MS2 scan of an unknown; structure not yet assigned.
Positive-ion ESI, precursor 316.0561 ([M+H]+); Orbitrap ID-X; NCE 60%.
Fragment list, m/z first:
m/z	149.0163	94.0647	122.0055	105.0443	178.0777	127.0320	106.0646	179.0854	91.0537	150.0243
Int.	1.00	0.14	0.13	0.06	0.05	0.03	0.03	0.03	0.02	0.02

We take [M+H]+, so the intact neutral weighs 316.0561 - 1.0073 = 315.0488 Da.
Note: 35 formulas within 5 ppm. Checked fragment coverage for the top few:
C12H11F2N3O3S -0.3 ppm, 100%
C8H10FN9S2 +1.1 ppm, 95%
C15H10FN3O2S +3.3 ppm, 100%
C15H13N3OS2 -3.7 ppm, 100%
Rather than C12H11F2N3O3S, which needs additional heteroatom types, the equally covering C15H13N3OS2 is selected (-3.7 ppm, RDBE 11).
The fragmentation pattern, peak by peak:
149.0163 C7H5N2S+, loss of C8H9NOS
106.0646 C7H8N+, loss of C8H6N2OS2
94.0647 C6H8N+, loss of C9H6N2OS2
These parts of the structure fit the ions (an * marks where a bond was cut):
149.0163 *Cc1ccc2nsnc2c1
94.0647 *Nc1ccccc1
Spectrum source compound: O=C(CSCc1ccc2nsnc2c1)Nc1ccccc1, C15H13N3OS2.
